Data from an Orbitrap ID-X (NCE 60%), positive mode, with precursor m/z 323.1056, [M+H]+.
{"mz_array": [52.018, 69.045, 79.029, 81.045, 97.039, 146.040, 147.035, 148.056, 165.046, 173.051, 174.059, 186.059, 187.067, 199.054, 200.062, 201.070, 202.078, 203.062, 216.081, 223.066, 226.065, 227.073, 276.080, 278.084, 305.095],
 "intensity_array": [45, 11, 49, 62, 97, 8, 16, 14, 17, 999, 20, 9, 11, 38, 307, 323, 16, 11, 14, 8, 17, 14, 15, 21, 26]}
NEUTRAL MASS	322.0978
PRECURSOR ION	C16H12FN6O+
FRAGMENTS	200.062 C11H7FN3+; 81.045 C4H5N2+; 79.029 C4H3N2+
FORMULA	C16H11FN6O
SMILES	O=C(NNc1nc2cc(F)ccc2n2cccc12)c1cnccn1
